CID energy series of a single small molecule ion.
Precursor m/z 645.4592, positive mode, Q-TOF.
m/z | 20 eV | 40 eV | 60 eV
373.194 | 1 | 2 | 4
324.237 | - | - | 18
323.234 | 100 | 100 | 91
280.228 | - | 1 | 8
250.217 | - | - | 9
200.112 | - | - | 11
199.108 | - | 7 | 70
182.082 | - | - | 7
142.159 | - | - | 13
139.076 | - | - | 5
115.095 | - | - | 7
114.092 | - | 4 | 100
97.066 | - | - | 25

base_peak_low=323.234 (C18H31N2O3+); base_peak_high=114.092 (C6H12NO+)
Q: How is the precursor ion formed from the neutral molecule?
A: [2M+H]+
Q: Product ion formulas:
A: 323.234 C18H31N2O3+; 199.108 C9H15N2O3+; 142.159 C9H20N+; 114.092 C6H12NO+; 97.066 C6H9O+
Q: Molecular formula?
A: C18H30N2O3
Q: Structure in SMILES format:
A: C1COCCC1C1CC(=O)N(CC2CCCC(C)C2C)C(=O)N1
